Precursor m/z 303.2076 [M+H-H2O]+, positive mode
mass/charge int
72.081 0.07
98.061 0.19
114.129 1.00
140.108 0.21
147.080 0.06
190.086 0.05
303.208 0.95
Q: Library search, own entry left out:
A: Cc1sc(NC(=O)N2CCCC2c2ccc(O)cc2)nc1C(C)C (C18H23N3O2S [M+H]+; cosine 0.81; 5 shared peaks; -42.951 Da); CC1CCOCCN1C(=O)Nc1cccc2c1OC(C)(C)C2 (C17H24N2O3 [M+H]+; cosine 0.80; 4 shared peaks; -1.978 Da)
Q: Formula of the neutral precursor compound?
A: C18H28N2O3
Q: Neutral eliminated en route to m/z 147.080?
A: C8H16N2O
Q: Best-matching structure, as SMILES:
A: CC(C)N(CC(C)(C)O)C(=O)NCC1CCOc2ccccc21
Q: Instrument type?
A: Bruker timsTOF Pro 2
Q: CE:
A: 20 eV
Q: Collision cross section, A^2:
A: 169.8
